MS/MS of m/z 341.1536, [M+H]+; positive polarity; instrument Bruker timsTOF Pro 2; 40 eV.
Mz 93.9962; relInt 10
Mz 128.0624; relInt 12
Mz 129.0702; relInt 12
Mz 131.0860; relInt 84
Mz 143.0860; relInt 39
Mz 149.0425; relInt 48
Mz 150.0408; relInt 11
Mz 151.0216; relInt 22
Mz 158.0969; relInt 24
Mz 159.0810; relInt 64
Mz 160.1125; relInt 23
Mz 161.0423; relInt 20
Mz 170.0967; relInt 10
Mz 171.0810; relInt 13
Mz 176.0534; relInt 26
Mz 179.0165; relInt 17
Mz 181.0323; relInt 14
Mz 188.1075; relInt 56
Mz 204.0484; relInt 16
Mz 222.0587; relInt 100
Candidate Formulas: C16H24N2O4S (+1.9 ppm), C14H26F2N2OS2 (+2.5 ppm), C18H26Cl2N2 (-2.9 ppm); 59 CHNOPSFCl formulas within 10 ppm
Formula: C16H24N2O4S
Precursor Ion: C16H25N2O4S+
Smiles: Cc1ccc(C2CN(S(=O)(=O)N(C)C(C)C)CC2C(=O)O)cc1
Name: rac-(3R,4S)-1-[methyl(propan-2-yl)sulfamoyl]-4-(4-methylphenyl)pyrrolidine-3-carboxylic acid
